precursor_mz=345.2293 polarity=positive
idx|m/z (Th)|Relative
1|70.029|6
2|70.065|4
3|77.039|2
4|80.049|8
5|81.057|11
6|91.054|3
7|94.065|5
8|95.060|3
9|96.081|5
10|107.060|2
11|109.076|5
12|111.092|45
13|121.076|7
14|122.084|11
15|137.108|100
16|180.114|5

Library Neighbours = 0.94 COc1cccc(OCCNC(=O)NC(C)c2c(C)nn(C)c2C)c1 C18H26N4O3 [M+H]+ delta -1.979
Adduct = [M+H]+
Candidate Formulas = C16H29FN4O3 (-1.0 ppm), C19H28N4O2 (+2.3 ppm), C14H29ClN8 (+4.8 ppm), C12H25FN10O (+6.8 ppm), C16H29F5N2 (-8.9 ppm); 22 CHNOPSFCl formulas within 10 ppm
Formula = C19H28N4O2
Fragments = 137.108 C8H13N2+; 122.084 C7H10N2+; 111.092 C6H11N2+
Smiles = Cc1cccc(OCC(C)NC(=O)NC(C)c2c(C)nn(C)c2C)c1
Instrument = Bruker timsTOF Pro 2
Collision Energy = 60 eV
Ccs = 178.8
